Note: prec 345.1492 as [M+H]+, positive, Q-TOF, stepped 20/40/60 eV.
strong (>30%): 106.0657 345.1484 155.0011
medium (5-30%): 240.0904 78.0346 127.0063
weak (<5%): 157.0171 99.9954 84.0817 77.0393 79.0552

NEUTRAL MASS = 344.1404
PRECURSOR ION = C18H22ClN4O+
FRAGMENTS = 240.0904 C11H15ClN3O+, 155.0011 C6H4ClN2O+, 127.0063 C5H4ClN2+, 106.0657 C7H8N+, 78.0346 C5H4N+
DIAGNOSTIC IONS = 84.0817 = tetrahydropyridinium (piperidine type)
FORMULA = C18H21ClN4O
RDBE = 10
GROUPS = amide, aniline nitrogen, pyridine, piperidine, aryl chloride
SMILES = CC(Nc1ncc(C(=O)N2CCCCC2)cc1Cl)c1ccccn1
